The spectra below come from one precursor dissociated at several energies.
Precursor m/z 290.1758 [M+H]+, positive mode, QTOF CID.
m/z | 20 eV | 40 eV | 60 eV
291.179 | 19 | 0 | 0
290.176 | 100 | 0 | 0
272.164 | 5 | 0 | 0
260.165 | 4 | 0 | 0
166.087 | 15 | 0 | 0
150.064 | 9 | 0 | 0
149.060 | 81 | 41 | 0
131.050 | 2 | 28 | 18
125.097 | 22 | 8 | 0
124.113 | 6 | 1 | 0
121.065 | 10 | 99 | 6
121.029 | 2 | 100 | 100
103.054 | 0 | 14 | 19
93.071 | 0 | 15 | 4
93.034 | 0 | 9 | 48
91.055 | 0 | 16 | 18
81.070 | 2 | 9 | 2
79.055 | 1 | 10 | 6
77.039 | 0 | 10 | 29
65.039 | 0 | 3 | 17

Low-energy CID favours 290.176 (C17H24NO3+), whereas high-energy CID favours 121.029 (C7H5O2+).
Question: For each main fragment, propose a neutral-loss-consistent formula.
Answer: 166.087 C9H12NO2+, 149.060 C9H9O2+, 131.050 C9H7O+, 125.097 C8H13O+, 121.065 C8H9O+, 121.029 C7H5O2+, 103.054 C8H7+, 93.071 C7H9+
Question: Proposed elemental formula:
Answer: C17H23NO3
Question: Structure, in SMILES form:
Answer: CCOc1ccccc1C(=O)NC1(C)CCOC1C1CC1
